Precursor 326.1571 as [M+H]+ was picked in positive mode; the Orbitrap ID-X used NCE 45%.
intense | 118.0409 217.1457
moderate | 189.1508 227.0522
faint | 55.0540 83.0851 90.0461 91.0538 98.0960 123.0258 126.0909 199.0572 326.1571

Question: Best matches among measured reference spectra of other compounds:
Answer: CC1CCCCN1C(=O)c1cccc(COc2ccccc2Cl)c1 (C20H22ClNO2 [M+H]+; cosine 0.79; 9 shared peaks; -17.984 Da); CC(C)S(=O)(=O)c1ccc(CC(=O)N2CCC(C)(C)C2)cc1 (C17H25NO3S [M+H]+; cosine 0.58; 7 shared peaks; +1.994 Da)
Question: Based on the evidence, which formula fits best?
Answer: C20H23NOS
Question: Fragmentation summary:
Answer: 227.0522 C14H11OS+; 217.1457 C14H19NO+; 199.0572 C13H11S+; 189.1508 C13H19N+; 118.0409 C8H6O+; 90.0461 C7H6+
Question: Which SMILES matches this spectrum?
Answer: O=C(c1ccc(CSc2ccccc2)cc1)N1CCCCCC1
